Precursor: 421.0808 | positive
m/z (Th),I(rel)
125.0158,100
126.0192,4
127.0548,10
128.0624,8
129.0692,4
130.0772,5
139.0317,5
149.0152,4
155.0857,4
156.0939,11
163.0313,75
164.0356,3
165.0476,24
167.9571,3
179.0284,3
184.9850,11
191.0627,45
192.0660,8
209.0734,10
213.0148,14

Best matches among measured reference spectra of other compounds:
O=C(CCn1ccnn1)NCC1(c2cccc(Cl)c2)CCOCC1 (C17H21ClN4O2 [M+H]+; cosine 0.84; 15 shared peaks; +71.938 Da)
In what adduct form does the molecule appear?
[M+H]+
Which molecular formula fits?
C20H21ClN2O2S2
Identify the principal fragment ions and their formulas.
213.0148 C8H9N2OS2+; 191.0627 C12H12Cl+; 163.0313 C10H8Cl+; 156.0939 C12H12+; 125.0158 C7H6Cl+
Which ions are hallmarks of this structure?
125.0158 = chlorobenzyl
Proposed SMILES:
CCn1c(SC(c2ccc(Cl)cc2)C2CCOCC2)nc2ccsc2c1=O
Instrument:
Bruker timsTOF Pro 2
Collision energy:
40 eV
CCS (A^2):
197.7
